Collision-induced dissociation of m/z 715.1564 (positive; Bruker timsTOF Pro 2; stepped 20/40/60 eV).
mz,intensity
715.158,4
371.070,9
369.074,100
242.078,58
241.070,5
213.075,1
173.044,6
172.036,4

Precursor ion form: [2M+Na]+
MolecularFormula: C16H15ClN4O3
Precursor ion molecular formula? C32H30Cl2N8NaO6+
